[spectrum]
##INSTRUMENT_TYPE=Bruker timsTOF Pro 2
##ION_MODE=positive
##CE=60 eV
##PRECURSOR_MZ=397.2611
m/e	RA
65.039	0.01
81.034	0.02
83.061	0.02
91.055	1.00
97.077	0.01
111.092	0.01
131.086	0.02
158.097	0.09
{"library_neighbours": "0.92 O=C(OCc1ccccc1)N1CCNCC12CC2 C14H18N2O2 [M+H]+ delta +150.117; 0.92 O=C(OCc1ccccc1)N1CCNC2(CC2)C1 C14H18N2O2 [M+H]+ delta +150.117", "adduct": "[M+H]+", "formula": "C23H32N4O2", "precursor_ion": "C23H33N4O2+", "diagnostic_ions": "91.055 = benzyl/tropylium", "rdbe": "10", "smiles": "CN(CC(=O)N1CCN(Cc2ccco2)CC1)C1CCN(Cc2ccccc2)C1"}
